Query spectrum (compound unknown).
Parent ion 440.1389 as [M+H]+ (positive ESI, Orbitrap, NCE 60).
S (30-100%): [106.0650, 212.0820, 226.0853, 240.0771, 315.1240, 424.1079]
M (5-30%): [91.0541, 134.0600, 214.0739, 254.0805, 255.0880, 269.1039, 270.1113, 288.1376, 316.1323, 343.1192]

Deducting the [M+H]+ adduct from the precursor gives 440.1389 - 1.0073 = 439.1316 Da.
Entry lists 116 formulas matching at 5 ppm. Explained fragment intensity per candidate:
C19H15F2N9O2 -0.1 ppm, 100%
C21H21N5O4S +0.5 ppm, 100%
C21H18F5N3O2 -0.7 ppm, 100%
Both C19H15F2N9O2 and C21H21N5O4S rationalize the MS/MS pattern to the same extent, and the correct formula is C21H21N5O4S (+0.5 ppm, RDBE 14).
Proposed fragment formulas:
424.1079 C20H18N5O4S+, loss of CH4
315.1240 C19H15N4O+, loss of C2H7NO3S
240.0771 C13H10N3O2+, loss of C8H12N2O2S
212.0820 C12H10N3O+, loss of C9H12N2O3S
106.0650 C7H8N+, loss of C14H14N4O4S
Top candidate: IRAK inhibitor 3, C21H21N5O4S, SMILES COc1ccc(-c2cnc3ccc(NCc4ccc(S(N)(=O)=O)cc4)nn23)cc1OC
